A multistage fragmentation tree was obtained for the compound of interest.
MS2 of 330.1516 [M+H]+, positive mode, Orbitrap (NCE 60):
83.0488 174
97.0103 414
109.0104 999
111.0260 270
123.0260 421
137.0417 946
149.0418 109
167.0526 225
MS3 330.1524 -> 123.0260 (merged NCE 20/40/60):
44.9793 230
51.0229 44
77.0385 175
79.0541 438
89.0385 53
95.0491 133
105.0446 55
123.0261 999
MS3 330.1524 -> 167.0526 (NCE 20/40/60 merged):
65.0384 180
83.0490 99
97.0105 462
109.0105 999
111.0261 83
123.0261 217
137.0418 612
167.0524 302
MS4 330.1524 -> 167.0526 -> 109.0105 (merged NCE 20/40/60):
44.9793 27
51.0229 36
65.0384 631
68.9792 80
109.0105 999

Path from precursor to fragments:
C19H24NO2S+ -(C12H17NO2)-> C7H7S+
C19H24NO2S+ -(C10H13NO)-> C9H11OS+ -(C3H6O)-> C6H5S+
FORMULA	C19H23NO2S
SMILES	Cc1cc(C)c(NC(=O)C2(c3cccs3)CCOCC2)c(C)c1
